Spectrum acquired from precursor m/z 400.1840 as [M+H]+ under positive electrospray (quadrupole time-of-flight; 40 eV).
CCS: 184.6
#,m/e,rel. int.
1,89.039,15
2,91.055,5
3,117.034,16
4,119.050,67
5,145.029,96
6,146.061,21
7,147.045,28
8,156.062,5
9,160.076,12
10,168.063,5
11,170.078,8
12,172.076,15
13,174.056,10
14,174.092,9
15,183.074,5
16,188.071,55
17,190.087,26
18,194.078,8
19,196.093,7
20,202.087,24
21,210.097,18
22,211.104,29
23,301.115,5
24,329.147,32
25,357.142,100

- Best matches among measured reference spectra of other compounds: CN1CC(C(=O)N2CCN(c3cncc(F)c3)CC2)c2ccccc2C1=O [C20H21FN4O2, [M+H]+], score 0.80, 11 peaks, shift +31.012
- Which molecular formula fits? C22H23F2N3O2
- Which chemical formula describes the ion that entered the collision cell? C22H24F2N3O2+
- Identify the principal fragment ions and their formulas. 357.142 C20H19F2N2O2+; 329.147 C19H19F2N2O+; 211.104 C11H13F2N2+; 190.087 C11H12NO2+; 188.071 C11H10NO2+; 147.045 C9H7O2+; 145.029 C9H5O2+; 119.050 C8H7O+
- In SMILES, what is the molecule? CN1CC(C(=O)N2CCCN(c3ccc(F)c(F)c3)CC2)c2ccccc2C1=O
